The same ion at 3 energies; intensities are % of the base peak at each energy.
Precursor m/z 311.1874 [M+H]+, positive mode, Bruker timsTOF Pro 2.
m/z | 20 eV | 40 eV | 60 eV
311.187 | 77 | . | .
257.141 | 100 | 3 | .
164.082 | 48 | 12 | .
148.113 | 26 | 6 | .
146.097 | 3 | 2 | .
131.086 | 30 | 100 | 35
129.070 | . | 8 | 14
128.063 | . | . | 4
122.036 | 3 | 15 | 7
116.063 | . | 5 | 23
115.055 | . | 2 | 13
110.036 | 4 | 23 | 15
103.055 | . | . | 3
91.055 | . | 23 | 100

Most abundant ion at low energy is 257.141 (C14H17N4O+); at high energy it is 91.055 (C7H7+).
Anyone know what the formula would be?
C18H22N4O
SMILES:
CCC1c2ccccc2CN1C(=O)Nc1cnn(CC2CC2)c1
